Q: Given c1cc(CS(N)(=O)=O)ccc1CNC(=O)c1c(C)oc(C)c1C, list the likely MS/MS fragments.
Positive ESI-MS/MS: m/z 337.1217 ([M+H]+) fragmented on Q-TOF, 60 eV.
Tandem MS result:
67.0546 8.7
77.0385 8.8
78.0465 19.4
81.0699 2.1
91.0543 15.3
95.0495 9.3
103.0543 25.3
104.0623 100.0
109.0651 8.1
137.0602 32.1
CCS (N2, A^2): 181.9
